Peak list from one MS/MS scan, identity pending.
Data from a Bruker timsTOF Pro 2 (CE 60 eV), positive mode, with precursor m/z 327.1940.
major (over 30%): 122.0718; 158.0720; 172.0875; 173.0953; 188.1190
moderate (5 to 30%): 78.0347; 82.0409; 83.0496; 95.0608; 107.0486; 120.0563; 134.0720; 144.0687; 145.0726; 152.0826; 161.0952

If [M+H]+ is correct, the neutral compound is 327.1940 - 1.0073 = 326.1867 Da.
Exam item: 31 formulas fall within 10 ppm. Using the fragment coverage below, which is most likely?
C14H23FN6O2 +0.2 ppm, 61%
C16H26F4O2 -0.5 ppm, 57%
C15H27N4O2P -1.3 ppm, 65%
C17H22N6O +3.7 ppm, 88%
Fragment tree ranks C17H22N6O first (+3.7 ppm, RDBE 10).
Fragment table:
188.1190 C11H14N3+, loss of C6H9N3O
172.0875 C10H10N3+, loss of C7H13N3O
158.0720 C9H8N3+, loss of C8H15N3O
122.0718 C6H8N3+, loss of C11H15N3O
78.0347 C5H4N+, loss of C12H19N5O
Answer: C17H22N6O, CC(C)(C)c1ccc(C#N)c(NCC2CCOC2c2ncn[nH]2)n1
